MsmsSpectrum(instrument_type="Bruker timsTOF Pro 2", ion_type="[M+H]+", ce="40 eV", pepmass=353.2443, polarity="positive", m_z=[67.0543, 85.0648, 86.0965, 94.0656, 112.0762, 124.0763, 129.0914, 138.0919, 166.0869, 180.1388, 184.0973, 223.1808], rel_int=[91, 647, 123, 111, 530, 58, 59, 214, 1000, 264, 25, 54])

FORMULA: C19H32N2O4
SMILES: C(C)(OCC1CCCO1)C(=O)NC1CCC(C(=O)N2CCCCC2)C1
